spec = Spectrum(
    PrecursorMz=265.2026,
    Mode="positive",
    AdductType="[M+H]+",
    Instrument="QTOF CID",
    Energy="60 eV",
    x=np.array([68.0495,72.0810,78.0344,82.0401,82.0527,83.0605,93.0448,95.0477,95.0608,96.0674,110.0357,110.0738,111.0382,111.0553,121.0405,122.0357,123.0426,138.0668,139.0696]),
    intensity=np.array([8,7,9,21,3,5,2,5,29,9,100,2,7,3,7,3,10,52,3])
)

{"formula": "C14H24N4O", "smiles": "C=C(C)CNC(=O)Nc1cnn(CC(C)C)c1CC"}
